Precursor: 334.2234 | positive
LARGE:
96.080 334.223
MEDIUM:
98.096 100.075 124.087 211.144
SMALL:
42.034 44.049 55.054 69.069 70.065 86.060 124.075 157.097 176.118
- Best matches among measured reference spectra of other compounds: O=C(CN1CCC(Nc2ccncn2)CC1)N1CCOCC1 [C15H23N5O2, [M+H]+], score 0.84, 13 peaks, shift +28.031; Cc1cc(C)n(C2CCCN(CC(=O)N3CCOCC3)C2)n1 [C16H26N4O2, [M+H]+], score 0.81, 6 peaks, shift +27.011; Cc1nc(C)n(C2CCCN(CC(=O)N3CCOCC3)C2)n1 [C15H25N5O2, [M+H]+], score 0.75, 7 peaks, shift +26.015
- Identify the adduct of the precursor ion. [M+H]+
- Give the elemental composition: C17H27N5O2
- What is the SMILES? Cc1cc(N(C)C2CCN(CC(=O)N3CCOCC3)CC2)ncn1
- Putative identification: 2-{4-[methyl(6-methylpyrimidin-4-yl)amino]piperidin-1-yl}-1-(morpholin-4-yl)ethan-1-one
- Instrument: Orbitrap ID-X
- Which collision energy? merged NCE 15/20/45/60
